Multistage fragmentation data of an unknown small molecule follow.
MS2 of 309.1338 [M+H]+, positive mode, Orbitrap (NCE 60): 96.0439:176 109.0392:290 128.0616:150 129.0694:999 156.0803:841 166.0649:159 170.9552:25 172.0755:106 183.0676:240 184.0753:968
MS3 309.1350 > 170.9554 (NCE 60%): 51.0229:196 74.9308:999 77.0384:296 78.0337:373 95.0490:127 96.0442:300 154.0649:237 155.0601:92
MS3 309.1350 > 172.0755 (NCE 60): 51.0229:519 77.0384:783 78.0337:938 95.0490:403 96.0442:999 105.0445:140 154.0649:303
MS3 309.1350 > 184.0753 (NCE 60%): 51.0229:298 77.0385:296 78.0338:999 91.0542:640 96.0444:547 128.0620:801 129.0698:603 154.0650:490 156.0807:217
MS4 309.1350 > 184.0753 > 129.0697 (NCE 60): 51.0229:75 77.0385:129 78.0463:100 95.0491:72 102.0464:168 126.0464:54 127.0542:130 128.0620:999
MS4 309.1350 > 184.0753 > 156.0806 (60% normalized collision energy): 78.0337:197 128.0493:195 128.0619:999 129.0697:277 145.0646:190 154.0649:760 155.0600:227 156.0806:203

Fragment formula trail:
C17H17N4O2+ -(C6H7N3O)-> C11H10NO+
C17H17N4O2+ -(C5H7N3O)-> C12H10NO+ -(C2HNO)-> C10H9+
C17H17N4O2+ -(C5H7N3O)-> C12H10NO+ -(CO)-> C11H10N+
formula: C17H16N4O2
smiles: Cn1nccc1C(=O)NCc1cccnc1Oc1ccccc1
name: 1-METHYL-N-[(2-PHENOXYPYRIDIN-3-YL)METHYL]-1H-PYRAZOLE-5-CARBOXAMIDE
